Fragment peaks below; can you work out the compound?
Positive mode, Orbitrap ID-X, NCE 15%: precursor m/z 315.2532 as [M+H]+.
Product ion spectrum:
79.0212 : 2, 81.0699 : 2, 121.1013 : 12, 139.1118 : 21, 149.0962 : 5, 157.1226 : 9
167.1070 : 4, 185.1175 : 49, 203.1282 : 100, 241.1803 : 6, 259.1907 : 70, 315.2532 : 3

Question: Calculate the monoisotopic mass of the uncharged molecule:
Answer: 314.2457
Question: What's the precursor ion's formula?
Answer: C18H35O4+
Question: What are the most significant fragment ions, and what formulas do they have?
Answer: 259.1907 C14H27O4+, 203.1282 C10H19O4+, 185.1175 C10H17O3+
Question: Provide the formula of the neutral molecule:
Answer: C18H34O4
Question: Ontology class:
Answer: Lipids and lipid-like molecules > Fatty Acyls > Fatty acid esters
Question: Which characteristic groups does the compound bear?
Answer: ester; long alkyl chain
Question: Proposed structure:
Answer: CCCCOC(=O)CCCCCCCCC(=O)OCCCC
Question: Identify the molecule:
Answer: Dibutyl sebacate
